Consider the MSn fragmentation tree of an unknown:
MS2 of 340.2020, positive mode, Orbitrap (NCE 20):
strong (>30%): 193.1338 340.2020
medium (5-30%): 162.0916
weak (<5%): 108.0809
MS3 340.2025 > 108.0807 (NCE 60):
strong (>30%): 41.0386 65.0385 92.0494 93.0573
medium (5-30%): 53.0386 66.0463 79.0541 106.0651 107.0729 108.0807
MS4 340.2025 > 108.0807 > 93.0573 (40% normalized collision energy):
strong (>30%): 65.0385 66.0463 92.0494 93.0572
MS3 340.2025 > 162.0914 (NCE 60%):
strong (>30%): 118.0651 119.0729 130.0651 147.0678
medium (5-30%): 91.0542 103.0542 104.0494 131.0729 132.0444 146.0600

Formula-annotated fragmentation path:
C20H26N3O2+ -(C13H16N2O2)-> C7H10N+ -(CH3)-> C6H7N+
C20H26N3O2+ -(C10H14N2O)-> C10H12NO+
adduct	[M+H]+
formula	C20H25N3O2
smiles	COc1ccc2c(ccn2CCCNC(=O)Cn2c(C)ccc2C)c1
